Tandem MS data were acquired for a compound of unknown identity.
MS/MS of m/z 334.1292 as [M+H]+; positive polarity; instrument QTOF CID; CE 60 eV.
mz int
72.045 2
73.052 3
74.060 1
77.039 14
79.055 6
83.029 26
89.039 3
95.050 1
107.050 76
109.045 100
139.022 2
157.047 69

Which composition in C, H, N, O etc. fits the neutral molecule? C15H21F2NO3S. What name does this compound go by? N-tert-butyl-2-{[3-(difluoromethoxy)phenyl]methanesulfinyl}propanamide. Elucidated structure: CC(C(=O)NC(C)(C)C)S(=O)Cc1cccc(OC(F)F)c1.
